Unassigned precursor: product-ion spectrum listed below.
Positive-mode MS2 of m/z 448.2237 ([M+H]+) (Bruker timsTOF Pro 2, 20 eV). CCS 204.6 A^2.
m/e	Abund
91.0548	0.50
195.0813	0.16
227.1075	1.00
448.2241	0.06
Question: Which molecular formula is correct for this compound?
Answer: C26H29N3O4
Question: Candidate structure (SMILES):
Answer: N(C)(Cc1ccc(OCc2ccccc2)c(OC)c1)C(=O)c1cc(N2CCOCC2)ccn1
